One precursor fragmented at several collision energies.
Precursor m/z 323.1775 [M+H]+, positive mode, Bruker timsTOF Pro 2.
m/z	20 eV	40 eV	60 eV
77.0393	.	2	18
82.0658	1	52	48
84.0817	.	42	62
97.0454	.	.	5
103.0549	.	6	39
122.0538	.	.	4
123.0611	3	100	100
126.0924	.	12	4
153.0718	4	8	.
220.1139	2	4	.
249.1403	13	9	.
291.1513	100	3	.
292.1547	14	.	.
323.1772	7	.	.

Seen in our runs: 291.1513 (C16H20FN2O2+) tops the low-energy scan, 123.0611 (C8H8F+) tops the high-energy scan.
Q: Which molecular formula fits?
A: C17H23FN2O3
Q: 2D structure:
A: COCc1cc(CNC(=O)C2(C)CCN(C(C)=O)C2)ccc1F
